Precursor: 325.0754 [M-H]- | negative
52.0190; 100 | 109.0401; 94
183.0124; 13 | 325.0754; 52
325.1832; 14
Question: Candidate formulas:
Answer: C9H16F5N2O3P (+2.5 ppm), C16H14N4O2S (-3.3 ppm), C14H13F3N4S (+4.2 ppm), C16H19FO2S2 (+5.0 ppm); 41 CHNOPSFCl formulas within 5 ppm
Question: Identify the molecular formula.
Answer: C16H14N4O2S
Question: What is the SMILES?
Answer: Cn1nc(C(=O)NCc2cccnc2-c2cccs2)ccc1=O
Question: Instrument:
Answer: Orbitrap ID-X, MSn scans merged into one pseudo-MS2
Question: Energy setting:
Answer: NCE 20/30/40/60 merged
